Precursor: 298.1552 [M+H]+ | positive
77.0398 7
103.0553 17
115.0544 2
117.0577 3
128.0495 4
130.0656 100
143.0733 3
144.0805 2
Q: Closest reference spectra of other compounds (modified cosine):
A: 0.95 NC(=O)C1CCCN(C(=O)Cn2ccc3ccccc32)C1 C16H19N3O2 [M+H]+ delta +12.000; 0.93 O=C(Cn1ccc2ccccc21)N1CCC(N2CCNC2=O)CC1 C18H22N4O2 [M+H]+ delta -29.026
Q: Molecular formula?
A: C17H19N3O2
Q: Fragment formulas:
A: 130.0656 C9H8N+, 128.0495 C9H6N+, 117.0577 C8H7N+, 77.0398 C6H5+
Q: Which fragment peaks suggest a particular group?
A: 130.0656 = indolylmethyl (quinolinium), 77.0398 = phenyl
Q: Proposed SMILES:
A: [nH]1cc(CC(=O)N(C)Cc2c(C)noc2C)c2ccccc12
Q: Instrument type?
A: Bruker timsTOF Pro 2
Q: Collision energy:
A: 60 eV
Q: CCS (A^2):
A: 239.2
